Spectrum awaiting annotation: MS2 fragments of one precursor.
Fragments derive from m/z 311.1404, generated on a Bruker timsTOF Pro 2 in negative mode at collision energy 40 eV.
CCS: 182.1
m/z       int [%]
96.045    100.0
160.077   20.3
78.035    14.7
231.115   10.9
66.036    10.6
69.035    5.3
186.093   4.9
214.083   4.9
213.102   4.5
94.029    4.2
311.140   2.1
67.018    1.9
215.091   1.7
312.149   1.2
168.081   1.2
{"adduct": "[M-H]-", "neutral_mass": "312.1474", "precursor_ion": "C18H19N2O3-", "formula": "C18H20N2O3", "smiles": "CC(NC(=O)c1ccc2c(c1)CCC2)C(=O)NCc1ccco1", "name": "2-[(2,3-dihydro-1H-inden-5-yl)formamido]-N-[(furan-2-yl)methyl]propanamide"}
